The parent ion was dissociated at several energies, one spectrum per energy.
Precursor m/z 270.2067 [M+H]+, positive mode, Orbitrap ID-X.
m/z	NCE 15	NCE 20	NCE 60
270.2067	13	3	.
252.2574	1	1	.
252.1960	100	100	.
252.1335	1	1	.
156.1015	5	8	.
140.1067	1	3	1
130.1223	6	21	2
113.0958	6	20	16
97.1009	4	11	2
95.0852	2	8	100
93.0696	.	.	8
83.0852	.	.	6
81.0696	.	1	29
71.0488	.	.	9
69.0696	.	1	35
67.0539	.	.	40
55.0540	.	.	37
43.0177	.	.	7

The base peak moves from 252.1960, C15H26NO2+, at the lowest energy to 95.0852, C7H11+, at the highest.
Q: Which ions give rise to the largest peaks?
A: 252.1960 C15H26NO2+, 130.1223 C7H16NO+, 113.0958 C7H13O+, 97.1009 C7H13+, 95.0852 C7H11+, 81.0696 C6H9+, 69.0696 C5H9+, 67.0539 C5H7+
Q: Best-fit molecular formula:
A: C15H27NO3
Q: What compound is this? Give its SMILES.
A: CC(NC(=O)CC1(O)CCCCC1)C1CCOCC1
